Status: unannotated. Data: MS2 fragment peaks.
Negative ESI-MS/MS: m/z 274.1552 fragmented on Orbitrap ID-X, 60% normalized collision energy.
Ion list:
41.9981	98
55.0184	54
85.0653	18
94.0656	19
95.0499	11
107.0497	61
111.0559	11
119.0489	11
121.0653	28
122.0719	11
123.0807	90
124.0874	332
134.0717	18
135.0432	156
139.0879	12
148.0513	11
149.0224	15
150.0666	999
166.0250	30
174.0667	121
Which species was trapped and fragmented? [M-H]-
Q: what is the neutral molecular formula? C15H21N3O2
Canonical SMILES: CCc1[nH]nc(NC(=O)c2cc(C(C)C)oc2C)c1C
